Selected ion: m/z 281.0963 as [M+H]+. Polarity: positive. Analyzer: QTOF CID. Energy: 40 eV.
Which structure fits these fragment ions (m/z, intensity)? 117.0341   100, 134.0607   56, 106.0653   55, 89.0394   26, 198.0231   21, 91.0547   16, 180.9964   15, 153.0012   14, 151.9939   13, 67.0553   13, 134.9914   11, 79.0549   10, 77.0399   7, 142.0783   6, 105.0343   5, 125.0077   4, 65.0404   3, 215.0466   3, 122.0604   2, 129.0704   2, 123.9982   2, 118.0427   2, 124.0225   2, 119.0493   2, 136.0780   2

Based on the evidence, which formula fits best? C13H16N2O3S. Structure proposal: Cc1ccc(S(N)(=O)=O)c(C(=O)NC2CC=CC2)c1.
